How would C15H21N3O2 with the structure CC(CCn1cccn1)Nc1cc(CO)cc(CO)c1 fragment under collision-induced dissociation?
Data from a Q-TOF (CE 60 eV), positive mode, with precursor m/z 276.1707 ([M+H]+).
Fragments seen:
strong (>30%): 81.0450 [C4H5N2+] 69.0451 [C3H5N2+]
medium (5-30%): 157.0875 [C11H11N+] 156.0805 [C11H10N+] 144.0808 [C10H10N+] 143.0734 [C10H9N+] 132.0805 [C9H10N+] 130.0655 [C9H8N+] 128.0622 123.0921 [C7H11N2+] 118.0648 [C8H8N+] 117.0575 [C8H7N+] 115.0546 106.0641 [C7H8N+] 91.0542 [C7H7+] 77.0387 [C6H5+]
CCS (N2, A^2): 167.8
